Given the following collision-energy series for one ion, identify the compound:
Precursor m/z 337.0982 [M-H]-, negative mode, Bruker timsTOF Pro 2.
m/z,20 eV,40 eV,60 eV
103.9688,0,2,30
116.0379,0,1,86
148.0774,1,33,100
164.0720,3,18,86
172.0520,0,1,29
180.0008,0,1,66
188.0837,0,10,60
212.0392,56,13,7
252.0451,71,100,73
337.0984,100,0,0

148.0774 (C9H10NO-) becomes the base peak at high energy, while 337.0984 (C14H17N4O4S-) holds that role at low energy.
FRAGMENTS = 252.0451 C10H10N3O3S-, 212.0392 C9H10NO3S-, 148.0774 C9H10NO-
FORMULA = C14H18N4O4S
SMILES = N(C)(C)C(=O)c1ccc(S(=O)(=O)Nc2nnc(CCC)o2)cc1
